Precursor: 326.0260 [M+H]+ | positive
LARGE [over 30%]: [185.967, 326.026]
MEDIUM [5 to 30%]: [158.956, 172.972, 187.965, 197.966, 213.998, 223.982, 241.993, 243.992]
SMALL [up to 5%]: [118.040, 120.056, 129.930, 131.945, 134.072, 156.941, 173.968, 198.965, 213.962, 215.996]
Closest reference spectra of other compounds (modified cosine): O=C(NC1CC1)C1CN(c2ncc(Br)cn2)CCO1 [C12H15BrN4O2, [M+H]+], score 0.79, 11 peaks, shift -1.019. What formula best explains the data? C11H12BrN5O2. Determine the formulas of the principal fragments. 241.993 C8H9BrN3O+, 223.982 C8H7BrN3+, 213.998 C7H9BrN3+, 197.966 C6H5BrN3+, 185.967 C5H5BrN3+, 173.968 C4H5BrN3+, 158.956 C4H4BrN2+, 118.040 C6H4N3+. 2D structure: Cc1nc(C2CN(c3ncncc3Br)CCO2)no1. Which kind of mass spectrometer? Bruker timsTOF Pro 2. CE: 20/40/60 eV combined.
